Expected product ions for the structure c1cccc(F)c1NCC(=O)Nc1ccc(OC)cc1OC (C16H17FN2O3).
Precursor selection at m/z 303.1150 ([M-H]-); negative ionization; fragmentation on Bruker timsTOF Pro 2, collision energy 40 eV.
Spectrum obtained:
mz	I	annotation
121.017	9
122.025	39
137.049	4
149.012	100
164.036	63	C8H6NO3-
208.065	2
239.084	4
Ion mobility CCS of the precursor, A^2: 174.4
